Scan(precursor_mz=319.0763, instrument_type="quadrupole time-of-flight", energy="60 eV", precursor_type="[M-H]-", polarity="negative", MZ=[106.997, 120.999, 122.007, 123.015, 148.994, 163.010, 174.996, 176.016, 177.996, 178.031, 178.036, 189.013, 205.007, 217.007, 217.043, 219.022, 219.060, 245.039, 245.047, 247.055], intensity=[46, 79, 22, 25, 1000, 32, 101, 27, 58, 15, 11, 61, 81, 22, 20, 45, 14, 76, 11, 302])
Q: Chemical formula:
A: C15H16N2O4S
Q: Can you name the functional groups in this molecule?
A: carboxylic acid; amide; lactam; thioether; benzene ring; pyrrolidine
Q: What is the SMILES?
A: O=C1CCSc2ccc(C(=O)N3CCCC3C(=O)O)cc2N1
